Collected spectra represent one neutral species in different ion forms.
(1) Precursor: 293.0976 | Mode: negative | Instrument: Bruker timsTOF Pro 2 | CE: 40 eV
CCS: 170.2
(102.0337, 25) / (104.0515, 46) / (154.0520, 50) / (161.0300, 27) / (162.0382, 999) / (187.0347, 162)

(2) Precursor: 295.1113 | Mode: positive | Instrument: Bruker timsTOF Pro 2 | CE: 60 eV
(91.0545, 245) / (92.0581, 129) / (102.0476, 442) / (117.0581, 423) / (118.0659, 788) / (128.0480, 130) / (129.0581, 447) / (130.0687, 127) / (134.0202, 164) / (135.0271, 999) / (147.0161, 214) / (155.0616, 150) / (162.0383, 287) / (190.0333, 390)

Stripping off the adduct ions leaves 294.1049 from 293.0976 as [M-H]-; 294.1040 from 295.1113 as [M+H]+.
FORMULA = C14H18N2O3S
FRAGMENTS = from the [M-H]- precursor, 187.0347 C10H7N2S-; 162.0382 C9H8NS-
SMILES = COCC(CO)NC(=O)c1c[nH]cc1-c1ccc(C)s1
